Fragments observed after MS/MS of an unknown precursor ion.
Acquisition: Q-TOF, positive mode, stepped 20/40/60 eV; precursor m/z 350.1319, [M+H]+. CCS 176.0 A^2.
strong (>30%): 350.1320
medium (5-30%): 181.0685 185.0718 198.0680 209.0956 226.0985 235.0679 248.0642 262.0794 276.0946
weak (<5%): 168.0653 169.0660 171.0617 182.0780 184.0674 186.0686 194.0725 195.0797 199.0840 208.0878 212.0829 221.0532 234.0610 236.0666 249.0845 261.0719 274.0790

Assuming [M+H]+, subtracting the adduct gives 350.1319 - 1.0073 = 349.1246 Da for the neutral.
Formula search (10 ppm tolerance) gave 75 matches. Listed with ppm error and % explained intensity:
C12H15N9O4 -0.2 ppm, 100%
C17H17F2N3O3 +2.4 ppm, 97%
C11H18F2N7O2P +5.3 ppm, 98%
No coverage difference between C17H17F2N3O3 and C12H15N9O4 was observed; formula = C17H17F2N3O3 (+2.4 ppm, RDBE 10).
What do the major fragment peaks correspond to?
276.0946 C14H12F2N3O+, loss of C3H6O2 (methyl acetate or propionic acid)
262.0794 C13H10F2N3O+, loss of C4H8O2
249.0845 C13H11F2N2O+, loss of C4H7NO2
248.0642 C12H8F2N3O+, loss of C5H10O2
235.0679 C12H9F2N2O+, loss of C5H9NO2
Give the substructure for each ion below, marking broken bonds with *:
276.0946 *C(C)CN(*)c1c(C#N)cnc2ccc(OC(F)F)cc12
262.0794 *CN(C*)c1c(C#N)cnc2ccc(OC(F)F)cc12
Final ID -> CC1CN(c2c(C#N)cnc3ccc(OC(F)F)cc23)CC(CO)O1 | C17H17F2N3O3
